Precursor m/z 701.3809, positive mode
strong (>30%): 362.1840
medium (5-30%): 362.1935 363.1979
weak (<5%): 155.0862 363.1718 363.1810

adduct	[2M+Na]+
neutral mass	339.1947
formula	C20H25N3O2
fragments	362.1840 C20H25N3NaO2+
smiles	CC(C)c1ccccc1NCC(=O)Nc1ccc(C(=O)N(C)C)cc1
name	N,N-dimethyl-4-(2-{[2-(propan-2-yl)phenyl]amino}acetamido)benzamide
instrument	Bruker timsTOF Pro 2
collision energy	20/40/60 eV combined
ccs	272.6
